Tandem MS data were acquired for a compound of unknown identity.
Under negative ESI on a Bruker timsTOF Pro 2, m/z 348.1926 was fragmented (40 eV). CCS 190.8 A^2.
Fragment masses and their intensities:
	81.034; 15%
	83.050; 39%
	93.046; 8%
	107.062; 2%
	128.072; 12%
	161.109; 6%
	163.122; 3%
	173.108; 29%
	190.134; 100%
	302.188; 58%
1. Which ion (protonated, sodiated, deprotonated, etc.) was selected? [M+HCOO]-
2. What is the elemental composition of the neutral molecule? C17H25N3O2
3. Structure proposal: O=C(NCC1CCN(c2ccncc2)CC1)C1(O)CCCC1
4. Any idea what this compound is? 1-hydroxy-N-{[1-(pyridin-4-yl)piperidin-4-yl]methyl}cyclopentane-1-carboxamide
